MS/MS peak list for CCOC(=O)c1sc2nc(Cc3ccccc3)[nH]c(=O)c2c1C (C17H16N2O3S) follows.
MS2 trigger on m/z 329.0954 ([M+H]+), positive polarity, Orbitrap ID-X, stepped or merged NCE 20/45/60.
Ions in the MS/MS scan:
S [over 30%]: 301.064 [C15H13N2O3S+] 329.095 [C17H17N2O3S+] | M [5 to 30%]: 91.054 [C7H7+] 184.006 196.006 214.017 223.017 [C9H7N2O3S+] 241.028 | W [up to 5%]: 121.065 165.996 181.006 [C7H5N2O2S+] 207.059 [C10H11N2OS+]
